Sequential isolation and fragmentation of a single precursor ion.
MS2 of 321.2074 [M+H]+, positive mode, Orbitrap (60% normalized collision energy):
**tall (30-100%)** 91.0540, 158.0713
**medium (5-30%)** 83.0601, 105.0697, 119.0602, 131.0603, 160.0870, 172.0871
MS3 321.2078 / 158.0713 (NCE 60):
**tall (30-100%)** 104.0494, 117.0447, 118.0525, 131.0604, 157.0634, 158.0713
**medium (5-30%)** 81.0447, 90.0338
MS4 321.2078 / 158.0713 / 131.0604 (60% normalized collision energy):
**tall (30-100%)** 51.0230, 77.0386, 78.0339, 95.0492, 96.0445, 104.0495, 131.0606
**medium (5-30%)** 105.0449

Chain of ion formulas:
C20H25N4+, minus C11H17N gives C9H8N3+, minus CHN gives C8H7N2+
Molecular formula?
C20H24N4
Canonical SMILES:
Cc1nccn1-c1ncccc1CNC(c1ccccc1)C(C)C
